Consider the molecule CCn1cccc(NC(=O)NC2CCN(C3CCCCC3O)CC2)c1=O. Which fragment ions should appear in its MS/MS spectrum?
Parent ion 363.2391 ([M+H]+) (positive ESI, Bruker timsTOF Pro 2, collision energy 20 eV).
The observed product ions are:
strong (>30%): 225.161 [C12H21N2O2+] 363.240 [C19H31N4O3+]
medium (5-30%): 139.087 [C7H11N2O+] 199.181 [C11H23N2O+]
weak (<5%): 165.067 [C8H9N2O2+]
